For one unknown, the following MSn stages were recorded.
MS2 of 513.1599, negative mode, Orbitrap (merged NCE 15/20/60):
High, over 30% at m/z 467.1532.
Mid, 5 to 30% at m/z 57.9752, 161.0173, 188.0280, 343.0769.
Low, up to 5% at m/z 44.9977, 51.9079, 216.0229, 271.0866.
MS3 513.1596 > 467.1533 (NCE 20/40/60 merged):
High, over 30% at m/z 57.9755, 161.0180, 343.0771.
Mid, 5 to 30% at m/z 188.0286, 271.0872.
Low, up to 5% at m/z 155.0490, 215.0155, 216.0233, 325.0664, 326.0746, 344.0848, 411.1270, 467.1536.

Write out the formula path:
C28H25N4O4S- -(CH2O2)-> C27H23N4O2S-
Adduct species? [M+HCOO]-
Anyone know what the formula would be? C27H24N4O2S
2D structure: c1ccc(NC(=O)c2ccc3ccccc3c2)c(-c2cn3c(CN4CCC(O)C4)csc3n2)c1
